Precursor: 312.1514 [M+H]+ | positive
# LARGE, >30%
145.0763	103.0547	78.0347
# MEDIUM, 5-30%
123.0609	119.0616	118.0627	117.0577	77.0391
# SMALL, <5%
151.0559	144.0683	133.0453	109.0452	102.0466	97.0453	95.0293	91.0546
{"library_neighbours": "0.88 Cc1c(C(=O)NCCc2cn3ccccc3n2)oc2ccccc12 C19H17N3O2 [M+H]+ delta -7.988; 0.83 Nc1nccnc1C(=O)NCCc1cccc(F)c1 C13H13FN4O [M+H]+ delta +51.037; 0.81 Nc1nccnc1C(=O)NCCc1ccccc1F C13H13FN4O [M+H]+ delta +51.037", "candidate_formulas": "C15H19F2N3O2 (-1.3 ppm), C18H18FN3O (+2.4 ppm), C10H17N9O3 (-4.2 ppm); 28 CHNOPSFCl formulas within 10 ppm", "formula": "C18H18FN3O", "diagnostic_ions": "91.0546 = benzyl/tropylium; 77.0391 = phenyl", "smiles": "CC(NC1CCOc2ccc(F)cc21)c1cn2ccccc2n1", "instrument": "Bruker timsTOF Pro 2", "collision_energy": "60 eV", "ccs": "165.5"}
